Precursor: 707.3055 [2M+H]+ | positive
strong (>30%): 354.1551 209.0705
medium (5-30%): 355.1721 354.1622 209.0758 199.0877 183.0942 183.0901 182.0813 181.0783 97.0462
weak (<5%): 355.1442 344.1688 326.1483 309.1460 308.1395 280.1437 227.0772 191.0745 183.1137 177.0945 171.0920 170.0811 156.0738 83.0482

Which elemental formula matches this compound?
C18H19N5O3
Give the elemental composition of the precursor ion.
C36H39N10O6+
Write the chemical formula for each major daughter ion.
354.1551 C18H20N5O3+; 83.0482 C5H7O+
SMILES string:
Cc1c(C(=O)NCC2(O)CCOC2)nnn1-c1cccc2cccnc12
Name:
N-[(3-hydroxyoxolan-3-yl)methyl]-5-methyl-1-(quinolin-8-yl)-1H-1,2,3-triazole-4-carboxamide
MS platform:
Bruker timsTOF Pro 2
CE:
20/40/60 eV combined
CCS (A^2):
259.8
